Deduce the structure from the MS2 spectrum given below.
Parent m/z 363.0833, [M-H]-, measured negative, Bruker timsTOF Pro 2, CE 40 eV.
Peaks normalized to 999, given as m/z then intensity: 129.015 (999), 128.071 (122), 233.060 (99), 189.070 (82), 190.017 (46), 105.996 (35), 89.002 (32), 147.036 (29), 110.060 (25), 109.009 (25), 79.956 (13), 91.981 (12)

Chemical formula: C14H18F2N2O5S. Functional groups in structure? carboxylic acid; sulfonamide; benzene ring; piperidine; aryl fluoride. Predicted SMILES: O=C(O)C1CCN(S(=O)(=O)NCCOc2ccc(F)cc2F)CC1.
